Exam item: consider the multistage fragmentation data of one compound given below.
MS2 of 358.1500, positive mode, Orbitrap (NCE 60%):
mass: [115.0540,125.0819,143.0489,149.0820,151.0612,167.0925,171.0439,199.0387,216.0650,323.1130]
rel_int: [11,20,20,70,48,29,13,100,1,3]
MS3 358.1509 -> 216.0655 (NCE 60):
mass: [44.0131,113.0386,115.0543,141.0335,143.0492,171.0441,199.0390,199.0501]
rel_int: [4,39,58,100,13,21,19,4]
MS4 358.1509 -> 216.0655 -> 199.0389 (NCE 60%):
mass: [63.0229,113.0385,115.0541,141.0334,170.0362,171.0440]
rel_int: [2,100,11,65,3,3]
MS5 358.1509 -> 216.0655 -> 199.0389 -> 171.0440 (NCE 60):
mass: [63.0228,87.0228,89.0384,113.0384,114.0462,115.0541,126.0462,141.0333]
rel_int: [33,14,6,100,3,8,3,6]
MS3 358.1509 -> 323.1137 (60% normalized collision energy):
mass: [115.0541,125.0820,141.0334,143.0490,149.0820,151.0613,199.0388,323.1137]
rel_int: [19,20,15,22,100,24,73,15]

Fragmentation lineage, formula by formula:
C17H20N5O4+ -(C5H10N4O)-> C12H10NO3+ -(H3N)-> C12H7O3+ -(CO)-> C11H7O2+
C17H20N5O4+ -(H5NO)-> C17H15N4O3+
1. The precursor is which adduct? [M+H]+
2. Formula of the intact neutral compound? C17H19N5O4
3. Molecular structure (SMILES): CC1=C(C(N)=O)C(c2ccc3c(c2)OCO3)n2nc(CCCO)nc2N1
